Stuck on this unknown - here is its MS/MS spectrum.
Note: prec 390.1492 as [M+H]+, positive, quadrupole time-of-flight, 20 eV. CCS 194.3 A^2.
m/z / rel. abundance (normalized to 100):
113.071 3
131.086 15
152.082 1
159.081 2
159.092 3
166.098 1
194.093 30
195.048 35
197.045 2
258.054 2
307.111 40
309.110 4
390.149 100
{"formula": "C19H23N3O4S", "smiles": "Cc1cc(C(=O)N2CCN(S(=O)(=O)c3ccc4c(c3)CCCC4)CC2)no1", "name": "1-(5-methyl-1,2-oxazole-3-carbonyl)-4-(5,6,7,8-tetrahydronaphthalene-2-sulfonyl)piperazine"}
